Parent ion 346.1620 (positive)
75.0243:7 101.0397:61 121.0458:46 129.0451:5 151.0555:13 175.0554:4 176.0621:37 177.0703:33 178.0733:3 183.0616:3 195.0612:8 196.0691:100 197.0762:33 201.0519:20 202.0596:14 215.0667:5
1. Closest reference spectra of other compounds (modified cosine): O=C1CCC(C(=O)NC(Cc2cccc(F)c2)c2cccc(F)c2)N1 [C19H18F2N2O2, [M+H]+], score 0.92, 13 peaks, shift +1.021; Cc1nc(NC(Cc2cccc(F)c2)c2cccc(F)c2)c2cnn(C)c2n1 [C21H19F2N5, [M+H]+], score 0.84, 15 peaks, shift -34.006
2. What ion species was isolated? [M+H]+
3. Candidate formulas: C23H23NS (-1.2 ppm), C20H21F2NO2 (+2.0 ppm), C10H19F4N7O2 (+3.2 ppm); 53 CHNOPSFCl formulas within 10 ppm
4. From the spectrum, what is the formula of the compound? C20H21F2NO2
5. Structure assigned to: N-[1,2-bis(3-fluorophenyl)ethyl]oxane-4-carboxamide
6. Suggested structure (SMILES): O=C(NC(Cc1cccc(F)c1)c1cccc(F)c1)C1CCOCC1
7. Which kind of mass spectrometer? Bruker timsTOF Pro 2
8. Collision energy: 60 eV
9. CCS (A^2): 179.7
